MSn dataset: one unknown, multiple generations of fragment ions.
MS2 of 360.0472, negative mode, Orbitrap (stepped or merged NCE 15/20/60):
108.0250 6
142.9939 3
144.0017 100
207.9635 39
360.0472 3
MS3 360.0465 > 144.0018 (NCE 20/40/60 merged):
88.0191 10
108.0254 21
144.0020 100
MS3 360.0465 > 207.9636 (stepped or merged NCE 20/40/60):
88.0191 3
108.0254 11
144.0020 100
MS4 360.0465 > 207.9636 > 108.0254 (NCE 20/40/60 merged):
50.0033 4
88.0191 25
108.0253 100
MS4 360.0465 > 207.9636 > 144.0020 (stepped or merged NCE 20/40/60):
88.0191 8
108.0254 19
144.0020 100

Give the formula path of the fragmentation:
C15H16ClFNO4S- -(C9H12O4S)-> C6H4ClFN-
C15H16ClFNO4S- -(C9H12O2)-> C6H4ClFNO2S- -(ClHO2S)-> C6H3FN-
C15H16ClFNO4S- -(C9H12O2)-> C6H4ClFNO2S- -(O2S)-> C6H4ClFN-
- Adduct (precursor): [M-H]-
- Formula: C15H17ClFNO4S
- Proposed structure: CCOC(=O)C1=CCCCC1S(=O)(=O)Nc1ccc(F)cc1Cl
